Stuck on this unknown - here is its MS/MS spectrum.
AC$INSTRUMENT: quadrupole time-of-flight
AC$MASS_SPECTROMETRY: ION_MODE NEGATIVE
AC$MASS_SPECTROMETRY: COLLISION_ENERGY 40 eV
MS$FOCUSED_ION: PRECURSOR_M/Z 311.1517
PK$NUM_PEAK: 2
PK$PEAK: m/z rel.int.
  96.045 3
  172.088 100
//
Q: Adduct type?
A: [M-H]-
Q: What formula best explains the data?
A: C17H20N4O2
Q: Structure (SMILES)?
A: Cc1ccc(-n2ccc(NC(=O)CC3CCCC(=O)N3)n2)cc1
